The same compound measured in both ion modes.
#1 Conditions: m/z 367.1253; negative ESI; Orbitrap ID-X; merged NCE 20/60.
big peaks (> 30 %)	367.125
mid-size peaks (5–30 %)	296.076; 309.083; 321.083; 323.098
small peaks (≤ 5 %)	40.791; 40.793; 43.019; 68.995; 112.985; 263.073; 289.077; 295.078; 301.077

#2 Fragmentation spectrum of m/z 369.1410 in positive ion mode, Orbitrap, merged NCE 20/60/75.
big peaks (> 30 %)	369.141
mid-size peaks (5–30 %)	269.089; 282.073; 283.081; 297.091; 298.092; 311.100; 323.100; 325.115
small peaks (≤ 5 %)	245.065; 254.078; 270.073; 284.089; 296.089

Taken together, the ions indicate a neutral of 368.1326 from 367.1253 as [M-H]-, 368.1337 from 369.1410 as [M+H]+.
Q: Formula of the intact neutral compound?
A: C21H18F2N2O2
Q: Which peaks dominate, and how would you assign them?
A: from the [M-H]- precursor, 323.098 C19H13F2N2O-; 321.083 C19H11F2N2O-
Q: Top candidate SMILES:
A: Oc1c(F)cc(-c2cnccc2-c2ccc(N3CCOCC3)cc2)cc1F
